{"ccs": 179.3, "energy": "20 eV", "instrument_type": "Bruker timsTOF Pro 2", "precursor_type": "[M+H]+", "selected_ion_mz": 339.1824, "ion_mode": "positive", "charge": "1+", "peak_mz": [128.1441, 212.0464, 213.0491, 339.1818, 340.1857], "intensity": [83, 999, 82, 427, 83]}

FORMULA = C19H22N4O2
GROUPS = amide, benzene ring, pyrazole, pyrimidine
NAME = 3-(2,6-dimethylazepane-1-carbonyl)-1H,5H-pyrazolo[1,5-a]quinazolin-5-one
SMILES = CC1CCCC(C)N(C(=O)c2c[nH]n3c2nc(=O)c2ccccc23)C1
